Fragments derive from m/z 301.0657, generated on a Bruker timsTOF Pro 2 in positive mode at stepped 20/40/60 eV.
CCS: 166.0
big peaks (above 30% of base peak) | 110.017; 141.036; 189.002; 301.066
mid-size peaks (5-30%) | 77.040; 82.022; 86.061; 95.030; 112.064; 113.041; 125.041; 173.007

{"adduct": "[M+H]+", "neutral_mass": "300.0580", "candidate_formulas": "C12H13FN2O4S (+1.4 ppm), C20H12OS (-8.2 ppm), C12H14ClFN4S (-9.2 ppm); 63 CHNOPSFCl formulas within 10 ppm", "formula": "C12H13FN2O4S", "precursor_ion": "C12H14FN2O4S+", "groups": "methoxy; sulfonamide; benzene ring; aryl fluoride", "smiles": "COc1ccc(S(=O)(=O)Nc2onc(C)c2C)c(F)c1"}
